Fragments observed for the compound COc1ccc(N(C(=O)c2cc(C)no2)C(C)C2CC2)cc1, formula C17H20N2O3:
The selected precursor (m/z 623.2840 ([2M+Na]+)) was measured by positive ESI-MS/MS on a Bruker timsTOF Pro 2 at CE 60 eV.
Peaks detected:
dominant: 255.074 [C12H12N2NaO3+],323.138 [C17H20N2NaO3+]
intermediate: 84.042,233.092 [C12H13N2O3+],233.096
minor: 110.022
